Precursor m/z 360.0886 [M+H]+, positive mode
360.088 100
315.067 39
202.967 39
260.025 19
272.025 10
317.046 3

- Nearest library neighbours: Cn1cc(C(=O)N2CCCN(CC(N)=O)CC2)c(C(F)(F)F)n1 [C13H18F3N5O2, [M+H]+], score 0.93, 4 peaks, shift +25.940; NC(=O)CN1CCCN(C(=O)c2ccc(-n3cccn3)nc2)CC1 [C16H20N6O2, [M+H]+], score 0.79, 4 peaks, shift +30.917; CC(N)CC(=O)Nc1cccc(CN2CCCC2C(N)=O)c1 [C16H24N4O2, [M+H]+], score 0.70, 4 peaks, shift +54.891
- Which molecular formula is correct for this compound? C15H19Cl2N3O3
- Unsaturation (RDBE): 7
- Compound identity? 2-[4-(4,5-dichloro-2-methoxybenzoyl)-1,4-diazepan-1-yl]acetamide
- Report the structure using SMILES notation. N1(CC(N)=O)CCCN(C(=O)c2cc(Cl)c(Cl)cc2OC)CC1
- Which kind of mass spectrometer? Bruker timsTOF Pro 2
- Energy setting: 20 eV
- Collision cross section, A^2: 182.8
